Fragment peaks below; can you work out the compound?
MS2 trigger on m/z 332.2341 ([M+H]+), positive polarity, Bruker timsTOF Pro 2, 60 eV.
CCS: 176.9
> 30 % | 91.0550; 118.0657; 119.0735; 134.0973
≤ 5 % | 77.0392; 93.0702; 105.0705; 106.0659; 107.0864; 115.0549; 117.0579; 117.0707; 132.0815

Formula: C19H29N3O2
Smiles: COC1CC(C(=O)N2CCCC2)N(Cc2ccccc2N(C)C)C1
